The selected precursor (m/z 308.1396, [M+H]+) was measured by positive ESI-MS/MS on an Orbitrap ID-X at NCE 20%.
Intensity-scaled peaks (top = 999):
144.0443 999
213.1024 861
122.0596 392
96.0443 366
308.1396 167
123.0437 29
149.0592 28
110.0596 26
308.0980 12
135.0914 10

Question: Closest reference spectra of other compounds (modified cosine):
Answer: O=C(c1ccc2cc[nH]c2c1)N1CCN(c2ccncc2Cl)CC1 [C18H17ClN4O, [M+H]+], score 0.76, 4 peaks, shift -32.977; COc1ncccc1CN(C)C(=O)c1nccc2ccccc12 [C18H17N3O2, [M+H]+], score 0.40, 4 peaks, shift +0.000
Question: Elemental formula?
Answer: C18H17N3O2
Question: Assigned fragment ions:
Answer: 213.1024 C13H13N2O+, 144.0443 C9H6NO+, 122.0596 C7H8NO+, 96.0443 C5H6NO+
Question: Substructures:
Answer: amide, pyridine, pyrrolidine
Question: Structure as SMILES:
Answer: O=C(c1cc2ccccn2c1)N1CCC(Oc2ccncc2)C1
